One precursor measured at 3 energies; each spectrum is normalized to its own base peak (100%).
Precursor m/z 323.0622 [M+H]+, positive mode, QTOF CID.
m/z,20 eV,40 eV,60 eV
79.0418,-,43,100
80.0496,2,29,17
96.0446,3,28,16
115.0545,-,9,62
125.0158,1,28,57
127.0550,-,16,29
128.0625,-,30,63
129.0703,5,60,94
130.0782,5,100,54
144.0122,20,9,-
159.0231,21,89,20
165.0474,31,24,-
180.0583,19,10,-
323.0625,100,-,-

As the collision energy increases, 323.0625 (C15H16ClN2O2S+) gives way to 79.0418 (C5H5N+) as the dominant ion.
Q: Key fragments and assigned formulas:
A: 180.0583 C10H11ClN+, 165.0474 C8H9N2S+, 144.0122 C5H6NO2S+, 130.0782 C10H10+, 129.0703 C10H9+, 128.0625 C10H8+, 127.0550 C10H7+, 125.0158 C7H6Cl+
Q: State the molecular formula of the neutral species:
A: C15H15ClN2O2S
Q: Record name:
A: N-[(4-chlorophenyl)(cyclopropyl)methyl]pyridine-3-sulfonamide
Q: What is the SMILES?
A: O=S(=O)(NC(c1ccc(Cl)cc1)C1CC1)c1cccnc1
